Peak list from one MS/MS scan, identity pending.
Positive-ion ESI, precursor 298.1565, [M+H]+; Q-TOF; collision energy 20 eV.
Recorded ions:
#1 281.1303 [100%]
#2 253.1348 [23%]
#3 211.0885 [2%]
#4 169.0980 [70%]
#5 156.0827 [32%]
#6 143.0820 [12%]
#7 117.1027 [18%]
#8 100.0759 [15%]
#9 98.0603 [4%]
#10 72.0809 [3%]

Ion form [M+H]+; neutral M computed as 298.1565 - 1.0073 = 297.1492.
At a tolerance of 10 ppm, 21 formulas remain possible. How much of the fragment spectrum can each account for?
C15H24NO3P -0.5 ppm, 53%
C14H20FN3O3 +1.2 ppm, 100%
C10H19N9S +2.7 ppm, 63%
C9H21ClFN7O +4.1 ppm, 59%
C8H21FN7O2P +4.7 ppm, 100%
Equal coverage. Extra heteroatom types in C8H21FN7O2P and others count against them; C14H20FN3O3 stands (+1.2 ppm, RDBE 6).
Which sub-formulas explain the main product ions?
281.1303 C14H18FN2O3+, loss of ammonia (H3N)
253.1348 C13H18FN2O2+, loss of formamide (or NH3 + CO) (CH3NO)
156.0827 C8H11FNO+, loss of C6H10N2O2
143.0820 C6H11N2O2+, loss of C8H10FNO
117.1027 C5H13N2O+, loss of C9H8FNO2
100.0759 C5H10NO+, loss of C9H11FN2O2
98.0603 C5H8NO+, loss of C9H13FN2O2
72.0809 C4H10N+, loss of C10H11FN2O3
Bond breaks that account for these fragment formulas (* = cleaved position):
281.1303 *C(=O)C(C)(C)CNC(=O)NCCOc1cccc(F)c1
253.1348 *C(C)(C)CNC(=O)NCCOc1cccc(F)c1
156.0827 *NCCOc1cccc(F)c1
143.0820 *C(=O)NCC(C)(C)C(N)=O
Hit: 3-({[2-(3-fluorophenoxy)ethyl]carbamoyl}amino)-2,2-dimethylpropanamide, C14H20FN3O3, CC(C)(CNC(=O)NCCOc1cccc(F)c1)C(N)=O
